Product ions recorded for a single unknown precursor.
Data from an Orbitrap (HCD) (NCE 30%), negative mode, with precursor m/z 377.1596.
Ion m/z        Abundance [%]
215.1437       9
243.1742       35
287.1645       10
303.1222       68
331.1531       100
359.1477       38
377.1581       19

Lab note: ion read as [M+HCOO]-, so M = 377.1596 - 44.9982 = 332.1614 Da.
20 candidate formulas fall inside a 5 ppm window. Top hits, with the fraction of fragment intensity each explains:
C13H25N4O4P +0.2 ppm, 100%
C12H27ClF2N4S +0.3 ppm, 100%
C12H21FN6O4 +1.7 ppm, 100%
C17H26F2O2S -2.3 ppm, 100%
C19H24O5 -2.9 ppm, 100%
Result: C19H24O5 (-2.9 ppm, RDBE 8). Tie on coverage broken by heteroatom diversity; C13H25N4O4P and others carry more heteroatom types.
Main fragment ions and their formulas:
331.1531 C19H23O5-, loss of formic acid from the adduct (CH2O2)
303.1222 C17H19O5-, loss of C3H6O2 (methyl acetate or propionic acid)
287.1645 C18H23O3-, loss of C2H2O4
243.1742 C17H23O-, loss of C3H2O6
215.1437 C15H19O-, loss of C5H6O6
For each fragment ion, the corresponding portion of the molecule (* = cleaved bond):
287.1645 *C1C2C3(C)CCC(O)C2(OC3=O)C2CCC3CC12CC3=C
Where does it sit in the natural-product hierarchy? Terpenoids > Diterpenoids
Producer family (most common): Rosaceae
Matched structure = Gibberellin A61, C19H24O5, C=C1CC23CC1CCC2C12OC(=O)C(C)(CCC1O)C2C3C(=O)O
